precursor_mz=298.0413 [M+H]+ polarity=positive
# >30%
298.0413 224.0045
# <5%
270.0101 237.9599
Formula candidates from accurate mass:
C10H6ClF2N7 (-0.3 ppm), C12H12ClN3O2S (+0.5 ppm), C7H15ClF2NO5P (-1.4 ppm), C9H10ClF2N3O4 (+4.2 ppm); 30 CHNOPSFCl formulas within 5 ppm
Which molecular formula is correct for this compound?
C12H12ClN3O2S
Top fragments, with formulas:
224.0045 C9H7ClN3S+
Give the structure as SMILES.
CCOC(=O)Cc1csc(Nc2ccc(Cl)cn2)n1
Which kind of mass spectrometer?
Orbitrap ID-X
Which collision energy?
NCE 20%
